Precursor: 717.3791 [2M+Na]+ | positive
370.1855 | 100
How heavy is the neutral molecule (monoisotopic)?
347.1957
Formula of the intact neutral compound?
C17H25N5O3
Annotate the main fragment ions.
370.1855 C17H25N5NaO3+
Sum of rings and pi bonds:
8
Which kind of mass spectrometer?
Bruker timsTOF Pro 2
Which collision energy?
stepped 20/40/60 eV
CCS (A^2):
263.9
